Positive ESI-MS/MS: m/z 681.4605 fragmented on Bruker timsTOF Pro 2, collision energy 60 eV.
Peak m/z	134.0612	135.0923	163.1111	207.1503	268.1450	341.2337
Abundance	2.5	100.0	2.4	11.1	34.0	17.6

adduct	[2M+H]+
formula	C20H28N4O
fragments	341.2337 C20H29N4O+; 268.1450 C16H18N3O+; 207.1503 C12H19N2O+; 135.0923 C8H11N2+
rdbe	9
name	N,N-diethyl-4-{[(1-methyl-4,5,6,7-tetrahydro-1H-indazol-4-yl)amino]methyl}benzamide
smiles	c1cc(CNC2CCCc3c2cnn3C)ccc1C(=O)N(CC)CC
